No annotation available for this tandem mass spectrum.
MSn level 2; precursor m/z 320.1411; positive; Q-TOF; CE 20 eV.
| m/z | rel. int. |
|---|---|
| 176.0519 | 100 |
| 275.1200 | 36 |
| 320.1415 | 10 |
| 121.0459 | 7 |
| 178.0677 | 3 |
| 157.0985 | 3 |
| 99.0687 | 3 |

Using [M+H]+, the arithmetic 320.1411 - 1.0073 gives 319.1338 Da for M.
A 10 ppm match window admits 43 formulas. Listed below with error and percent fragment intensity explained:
C13H19F2N3O4 -1.7 ppm, 100%
C16H18FN3O3 +1.9 ppm, 100%
C9H15F2N9O2 +6.7 ppm, 100%
Candidates C16H18FN3O3 and C13H19F2N3O4 explain the spectrum equally; C16H18FN3O3 is correct (+1.9 ppm, RDBE 9).
Which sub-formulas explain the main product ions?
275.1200 C15H16FN2O2+, loss of formamide (or NH3 + CO) (CH3NO)
178.0677 C10H9FNO+, loss of C6H10N2O2
176.0519 C10H7FNO+, loss of C6H12N2O2
The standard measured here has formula C16H18FN3O3 and structure CC1OCCN(Cc2ncc(-c3ccc(F)cc3)o2)C1C(N)=O.
